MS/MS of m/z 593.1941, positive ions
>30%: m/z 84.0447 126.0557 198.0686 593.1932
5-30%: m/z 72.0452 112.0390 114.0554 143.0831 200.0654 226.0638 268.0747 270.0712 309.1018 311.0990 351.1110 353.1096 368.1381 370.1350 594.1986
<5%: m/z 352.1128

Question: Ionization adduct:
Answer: [2M+H]+
Question: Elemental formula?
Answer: C14H17ClN2O3
Question: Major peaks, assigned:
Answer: 198.0686 C10H13ClNO+, 143.0831 C6H11N2O2+, 126.0557 C6H8NO2+, 114.0554 C5H8NO2+, 84.0447 C4H6NO+
Question: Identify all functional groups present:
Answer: amide, alcohol, secondary amine, benzene ring, morpholine, aryl chloride
Question: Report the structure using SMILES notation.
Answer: O=C(N1CCOC(c2cccc(Cl)c2)C1)C1(O)CNC1
Question: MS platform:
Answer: Bruker timsTOF Pro 2
Question: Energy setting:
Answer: stepped 20/40/60 eV
Question: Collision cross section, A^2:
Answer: 230.1
